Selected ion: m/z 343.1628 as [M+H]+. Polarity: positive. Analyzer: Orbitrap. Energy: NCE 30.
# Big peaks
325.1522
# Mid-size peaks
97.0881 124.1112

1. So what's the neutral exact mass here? 342.1555
2. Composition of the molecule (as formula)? C17H21F3N2O2
3. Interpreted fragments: 325.1522 C17H20F3N2O+, 97.0881 C6H11N+
4. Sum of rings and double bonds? 7
5. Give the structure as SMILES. CC1(O)CCCN(C2CCN(c3ccccc3C(F)(F)F)C2=O)C1
